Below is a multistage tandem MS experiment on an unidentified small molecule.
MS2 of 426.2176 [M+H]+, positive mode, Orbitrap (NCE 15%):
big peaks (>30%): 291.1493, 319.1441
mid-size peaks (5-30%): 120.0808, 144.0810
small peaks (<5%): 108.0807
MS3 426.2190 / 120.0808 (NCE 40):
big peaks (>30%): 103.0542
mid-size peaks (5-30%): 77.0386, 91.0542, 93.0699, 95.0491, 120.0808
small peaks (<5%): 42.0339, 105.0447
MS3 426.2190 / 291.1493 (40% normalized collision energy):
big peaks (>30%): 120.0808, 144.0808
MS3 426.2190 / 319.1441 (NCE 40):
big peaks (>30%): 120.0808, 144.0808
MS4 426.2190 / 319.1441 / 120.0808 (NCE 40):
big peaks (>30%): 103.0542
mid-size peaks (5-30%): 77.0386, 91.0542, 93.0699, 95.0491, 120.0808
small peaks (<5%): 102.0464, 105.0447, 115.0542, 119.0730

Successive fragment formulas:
C27H28N3O2+, minus C19H18N2O2 gives C8H10N+
C27H28N3O2+, minus C8H9NO gives C19H19N2O+
C27H28N3O2+, minus C7H9N gives C20H19N2O2+, minus C12H9NO2 gives C8H10N+
Formula	C27H27N3O2
Name	pf74
Smiles	Cc1[nH]c2ccccc2c1CC(=O)NC(Cc1ccccc1)C(=O)N(C)c1ccccc1
